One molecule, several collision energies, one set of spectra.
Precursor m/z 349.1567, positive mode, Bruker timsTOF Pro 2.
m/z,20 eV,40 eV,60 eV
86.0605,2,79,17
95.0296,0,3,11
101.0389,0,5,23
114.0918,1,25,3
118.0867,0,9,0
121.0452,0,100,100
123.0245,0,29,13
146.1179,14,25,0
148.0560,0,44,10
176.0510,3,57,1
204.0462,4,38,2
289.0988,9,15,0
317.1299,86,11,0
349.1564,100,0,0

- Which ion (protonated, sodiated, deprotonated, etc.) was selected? [M+H]+
- For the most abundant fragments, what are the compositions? 317.1299 C17H18FN2O3+, 289.0988 C15H14FN2O3+, 204.0462 C11H7FNO2+, 176.0510 C10H7FNO+, 148.0560 C9H7FN+, 146.1179 C7H16NO2+, 114.0918 C6H12NO+, 95.0296 C6H4F+
- Molecular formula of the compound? C18H21FN2O4
- 2D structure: C1CN(C(=O)Cc2coc(-c3ccc(F)cc3)n2)C(CCOC)CO1
